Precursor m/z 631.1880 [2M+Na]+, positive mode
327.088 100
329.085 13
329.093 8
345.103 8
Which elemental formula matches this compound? C16H17ClN2O2. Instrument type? Bruker timsTOF Pro 2. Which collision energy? 20/40 eV combined. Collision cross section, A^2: 232.9.
